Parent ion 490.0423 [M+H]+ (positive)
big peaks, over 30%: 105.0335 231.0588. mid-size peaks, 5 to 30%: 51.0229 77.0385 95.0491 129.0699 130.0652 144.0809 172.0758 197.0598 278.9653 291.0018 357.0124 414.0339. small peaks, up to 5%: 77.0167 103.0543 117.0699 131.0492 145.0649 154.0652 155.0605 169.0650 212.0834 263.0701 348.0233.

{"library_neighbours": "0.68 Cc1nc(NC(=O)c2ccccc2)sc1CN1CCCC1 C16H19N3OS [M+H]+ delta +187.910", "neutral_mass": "489.0358", "formula": "C21H20BrN3O4S", "groups": "amide, ketone, methoxy, benzene ring, aryl bromide", "smiles": "COc1cc(C2NC(=S)NC(c3ccccc3)=C2C(C)=O)cc(Br)c1OCC(N)=O", "instrument": "Orbitrap ID-X, MSn scans merged into one pseudo-MS2", "collision_energy": "stepped or merged NCE 20/30/40/60"}
